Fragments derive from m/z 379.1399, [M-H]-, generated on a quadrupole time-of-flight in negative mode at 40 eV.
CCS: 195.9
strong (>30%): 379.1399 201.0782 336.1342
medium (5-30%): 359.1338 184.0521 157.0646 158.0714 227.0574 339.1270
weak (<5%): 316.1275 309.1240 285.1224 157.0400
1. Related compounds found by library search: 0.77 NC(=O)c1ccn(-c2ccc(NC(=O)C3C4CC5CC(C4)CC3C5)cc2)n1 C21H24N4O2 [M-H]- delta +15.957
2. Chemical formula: C18H19F3N4O2
3. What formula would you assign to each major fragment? 359.1338 C18H17F2N4O2-; 336.1342 C17H17F3N3O-; 201.0782 C10H9N4O-; 184.0521 C10H6N3O-; 157.0646 C11H9O-
4. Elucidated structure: NC(=O)c1ccn(-c2ccc(NC(=O)C3CCC(C(F)(F)F)CC3)cc2)n1
5. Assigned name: 1-{4-[4-(trifluoromethyl)cyclohexaneamido]phenyl}-1H-pyrazole-3-carboxamide
